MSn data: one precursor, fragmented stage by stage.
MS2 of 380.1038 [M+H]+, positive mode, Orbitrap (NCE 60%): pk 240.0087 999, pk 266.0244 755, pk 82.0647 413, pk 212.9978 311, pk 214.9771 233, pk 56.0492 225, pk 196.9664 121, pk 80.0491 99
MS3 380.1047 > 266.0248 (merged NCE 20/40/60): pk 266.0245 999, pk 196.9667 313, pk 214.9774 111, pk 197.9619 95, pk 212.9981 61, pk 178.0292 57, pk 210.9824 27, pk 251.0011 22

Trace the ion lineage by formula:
C17H20Cl2N5O+ -(C5H10N2O)-> C12H10Cl2N3+
- Formula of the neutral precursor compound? C17H19Cl2N5O
- Structure, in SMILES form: O=C(CN1CCN(c2cnc3cc(Cl)c(Cl)cc3n2)CC1)NC1CC1
